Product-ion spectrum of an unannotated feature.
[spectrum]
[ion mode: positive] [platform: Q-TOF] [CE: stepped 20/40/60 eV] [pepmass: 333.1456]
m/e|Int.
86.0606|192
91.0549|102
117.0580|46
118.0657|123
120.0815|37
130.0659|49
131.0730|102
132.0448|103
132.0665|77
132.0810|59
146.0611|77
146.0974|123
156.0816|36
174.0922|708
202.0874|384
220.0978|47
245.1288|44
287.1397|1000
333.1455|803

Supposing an [M+H]+ ion, M works out to 333.1456 - 1.0073 = 332.1383 Da.
My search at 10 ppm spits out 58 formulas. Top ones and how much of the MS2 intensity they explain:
C17H20N2O5 +3.3 ppm, 97%
C15H17FN6O2 -4.2 ppm, 96%
C11H21N6O4P +6.4 ppm, 96%
The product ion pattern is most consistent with C17H20N2O5 (mass error +3.3 ppm, RDBE 9).
Can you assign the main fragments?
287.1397 C16H19N2O3+, loss of formic acid (or H2O + CO) (CH2O2)
202.0874 C12H12NO2+, loss of C5H9NO3
174.0922 C11H12NO+, loss of C6H9NO4
146.0974 C10H12N+, loss of C7H9NO5
132.0448 C8H6NO+, loss of C9H15NO4
131.0730 C9H9N+, loss of C8H12NO5
118.0657 C8H8N+, loss of C9H13NO5
91.0549 C7H7+, loss of C10H14N2O5
86.0606 C4H8NO+, loss of C13H13NO4
Substructure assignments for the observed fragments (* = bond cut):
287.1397 *C1CN(C(=O)C2CCN(c3ccc(C)cc3)C2=O)CCO1
202.0874 *C(=O)C1CCN(c2ccc(C)cc2)C1=O
174.0922 *C1CCN(c2ccc(C)cc2)C1=O
132.0448 *C(=O)N(*)c1ccc(C)cc1
Record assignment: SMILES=Cc1ccc(N2CCC(C(=O)N3CCOC(C(=O)O)C3)C2=O)cc1; formula=C17H20N2O5
